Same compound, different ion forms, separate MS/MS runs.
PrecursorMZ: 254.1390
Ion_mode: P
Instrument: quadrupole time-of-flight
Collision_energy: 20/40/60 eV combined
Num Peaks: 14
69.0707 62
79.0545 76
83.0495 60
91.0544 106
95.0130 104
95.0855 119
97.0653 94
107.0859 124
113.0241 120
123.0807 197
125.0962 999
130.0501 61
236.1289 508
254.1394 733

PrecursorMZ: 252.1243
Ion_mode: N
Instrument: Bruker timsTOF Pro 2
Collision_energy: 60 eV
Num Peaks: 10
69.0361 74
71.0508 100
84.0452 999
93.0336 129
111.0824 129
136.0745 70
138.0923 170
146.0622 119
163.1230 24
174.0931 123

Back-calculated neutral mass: 253.1317 from 254.1390 as [M+H]+; 253.1316 from 252.1243 as [M-H]-.
{"formula": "C13H19NO4", "fragments": "from the [M+H]+ precursor, 236.1289 C13H18NO3+; 125.0962 C8H13O+; 123.0807 C8H11O+; 113.0241 C5H5O3+; 107.0859 C8H11+", "smiles": "CC1(C)C(NC(=O)C2(C(=O)O)CC2)C2CCOC21"}
